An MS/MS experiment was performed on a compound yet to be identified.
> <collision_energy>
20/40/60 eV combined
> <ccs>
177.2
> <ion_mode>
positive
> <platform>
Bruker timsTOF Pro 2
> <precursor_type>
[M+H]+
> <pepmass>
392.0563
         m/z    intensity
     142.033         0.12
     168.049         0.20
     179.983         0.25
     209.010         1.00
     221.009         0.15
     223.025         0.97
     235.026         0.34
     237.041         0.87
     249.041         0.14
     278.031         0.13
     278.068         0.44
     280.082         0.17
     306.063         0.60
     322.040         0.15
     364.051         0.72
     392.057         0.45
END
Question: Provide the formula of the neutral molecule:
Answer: C14H13ClF3N5OS
Question: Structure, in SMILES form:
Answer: O=C(c1cnns1)N1CCCN(c2ncc(C(F)(F)F)cc2Cl)CC1
